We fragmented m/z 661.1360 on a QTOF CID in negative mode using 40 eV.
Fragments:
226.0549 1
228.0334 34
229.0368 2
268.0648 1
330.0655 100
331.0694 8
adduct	[2M-H]-
neutral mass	331.0726
precursor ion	C26H33N2O14S2-
fragments	330.0655 C13H16NO7S-, 228.0334 C9H10NO4S-
formula	C13H17NO7S
rdbe	6
groups	carboxylic acid, ester, alcohol, methoxy, sulfonamide, benzene ring
smiles	COC(=O)c1cccc(S(=O)(=O)NCC(C)(O)C(=O)O)c1C
